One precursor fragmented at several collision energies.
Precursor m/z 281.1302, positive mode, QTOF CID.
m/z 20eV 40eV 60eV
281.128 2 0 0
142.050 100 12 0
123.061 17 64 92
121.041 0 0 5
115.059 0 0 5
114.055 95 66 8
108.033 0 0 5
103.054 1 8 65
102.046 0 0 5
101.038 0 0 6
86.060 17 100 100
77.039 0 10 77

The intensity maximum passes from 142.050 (C6H8NO3+) at low energy to 86.060 (C4H8NO+) at high energy.
ADDUCT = [M+H]+
FRAGMENTS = 142.050 C6H8NO3+; 123.061 C8H8F+; 114.055 C5H8NO2+; 103.054 C8H7+; 86.060 C4H8NO+
FORMULA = C14H17FN2O3
SMILES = Cc1ccc(CNC(=O)CN2CCOCC2=O)cc1F
